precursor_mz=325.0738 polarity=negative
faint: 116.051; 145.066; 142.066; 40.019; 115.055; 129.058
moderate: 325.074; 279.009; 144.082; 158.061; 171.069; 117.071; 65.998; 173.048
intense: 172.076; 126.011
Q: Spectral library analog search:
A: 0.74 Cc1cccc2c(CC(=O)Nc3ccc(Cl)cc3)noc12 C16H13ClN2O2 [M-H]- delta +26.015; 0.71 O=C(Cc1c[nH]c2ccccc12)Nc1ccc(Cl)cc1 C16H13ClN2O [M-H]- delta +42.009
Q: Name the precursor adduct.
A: [M-H]-
Q: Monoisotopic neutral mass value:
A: 326.0822
Q: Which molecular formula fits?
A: C18H15ClN2O2
Q: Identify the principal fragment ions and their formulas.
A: 172.076 C11H10NO-; 144.082 C10H10N-; 126.011 C6H5ClN-
Q: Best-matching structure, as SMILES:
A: c1(-c2cc(CC(=O)Nc3ccc(Cl)cc3)no2)ccc(C)cc1
Q: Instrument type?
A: Orbitrap ID-X, MSn scans merged into one pseudo-MS2
Q: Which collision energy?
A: merged NCE 20/30/40/60
